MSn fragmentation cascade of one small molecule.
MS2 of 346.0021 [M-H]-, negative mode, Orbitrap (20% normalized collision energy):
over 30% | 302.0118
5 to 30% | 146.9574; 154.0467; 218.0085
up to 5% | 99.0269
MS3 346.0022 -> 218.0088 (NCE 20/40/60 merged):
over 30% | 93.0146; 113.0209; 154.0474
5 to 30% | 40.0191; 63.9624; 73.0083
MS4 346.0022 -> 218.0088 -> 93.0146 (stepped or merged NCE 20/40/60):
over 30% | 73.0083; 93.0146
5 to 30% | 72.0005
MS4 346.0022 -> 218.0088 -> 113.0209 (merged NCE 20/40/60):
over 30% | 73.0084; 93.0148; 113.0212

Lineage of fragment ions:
C13H10F2NO4S2- -(C5H4O2S)-> C8H6F2NO2S- -(C2H4FNO2S)-> C6H2F-
C13H10F2NO4S2- -(C5H4O2S)-> C8H6F2NO2S- -(C2H3NO2S)-> C6H3F2-
1. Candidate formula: C13H11F2NO4S2
2. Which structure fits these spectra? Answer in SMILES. CC(NS(=O)(=O)c1ccsc1C(=O)O)c1ccc(F)c(F)c1
